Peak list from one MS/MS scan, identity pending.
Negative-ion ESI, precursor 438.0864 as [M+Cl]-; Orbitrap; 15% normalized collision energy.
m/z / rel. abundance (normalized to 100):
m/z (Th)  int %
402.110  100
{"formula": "C22H17N3O5", "smiles": "O=C(Nc1cnn(CC2COc3ccccc3O2)c1)c1cc(=O)c2ccccc2o1"}
